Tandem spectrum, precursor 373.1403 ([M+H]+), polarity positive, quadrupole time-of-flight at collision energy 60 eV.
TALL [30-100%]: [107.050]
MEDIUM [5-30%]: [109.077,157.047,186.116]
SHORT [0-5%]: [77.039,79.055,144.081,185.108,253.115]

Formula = C17H22F2N2O3S
Smiles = CCCCn1c(S(=O)(=O)Cc2ccc(OC(F)F)cc2)nc(C)c1C
